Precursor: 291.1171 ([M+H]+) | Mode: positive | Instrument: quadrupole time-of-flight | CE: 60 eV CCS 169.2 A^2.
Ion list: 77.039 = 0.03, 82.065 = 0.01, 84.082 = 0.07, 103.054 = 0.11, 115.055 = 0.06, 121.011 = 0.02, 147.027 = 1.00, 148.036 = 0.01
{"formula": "C15H18N2O2S", "smiles": "CC1(O)CCN(C(=O)NCc2cc3ccccc3s2)C1", "name": "N-[(1-benzothiophen-2-yl)methyl]-3-hydroxy-3-methylpyrrolidine-1-carboxamide"}
